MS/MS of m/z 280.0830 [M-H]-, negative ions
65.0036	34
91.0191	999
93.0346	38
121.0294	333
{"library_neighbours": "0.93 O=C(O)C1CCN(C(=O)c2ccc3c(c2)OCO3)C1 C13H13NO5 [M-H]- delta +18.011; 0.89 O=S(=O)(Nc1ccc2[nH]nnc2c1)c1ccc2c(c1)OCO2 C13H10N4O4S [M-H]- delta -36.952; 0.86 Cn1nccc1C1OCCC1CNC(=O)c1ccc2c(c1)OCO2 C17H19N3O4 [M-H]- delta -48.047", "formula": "C13H15NO6", "smiles": "COCCC(NC(=O)c1ccc2c(c1)OCO2)C(=O)O", "instrument": "Bruker timsTOF Pro 2", "collision_energy": "40 eV", "ccs": "170.3"}
